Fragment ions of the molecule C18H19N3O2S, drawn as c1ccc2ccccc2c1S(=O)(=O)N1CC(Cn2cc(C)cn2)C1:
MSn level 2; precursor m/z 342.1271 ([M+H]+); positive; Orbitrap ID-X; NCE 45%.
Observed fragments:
95.0598 ... 6; 121.0754 ... 100; 122.0832 ... 48; 123.0906 ... 4
131.0848 ... 6; 135.0912 ... 3; 139.0301 ... 3; 145.0642 ... 10
150.1017 ... 5; 155.0596 ... 9; 159.0795 ... 5; 177.0364 ... 3
191.0156 ... 7; 342.1263 ... 50
